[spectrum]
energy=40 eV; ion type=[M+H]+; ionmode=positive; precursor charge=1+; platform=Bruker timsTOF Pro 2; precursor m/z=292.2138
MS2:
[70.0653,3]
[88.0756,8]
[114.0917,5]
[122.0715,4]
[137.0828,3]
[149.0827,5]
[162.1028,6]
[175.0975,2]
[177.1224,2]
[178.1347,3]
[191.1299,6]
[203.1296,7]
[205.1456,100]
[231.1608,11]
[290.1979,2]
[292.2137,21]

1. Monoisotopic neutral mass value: 291.2059
2. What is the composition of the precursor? C15H26N5O+
3. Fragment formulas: 231.1608 C13H19N4+, 205.1456 C11H17N4+, 203.1296 C11H15N4+, 162.1028 C9H12N3+, 88.0756 C4H10NO+
4. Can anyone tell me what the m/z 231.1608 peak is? C13H19N4+
5. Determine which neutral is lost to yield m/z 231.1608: C2H7NO
6. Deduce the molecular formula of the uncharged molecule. C15H25N5O
7. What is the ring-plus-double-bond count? 6
8. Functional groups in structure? alcohol, tertiary amine, aniline nitrogen, piperidine, piperazine, pyrimidine
9. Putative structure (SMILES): OCCN1CCN(c2ccnc(N3CCCCC3)n2)CC1
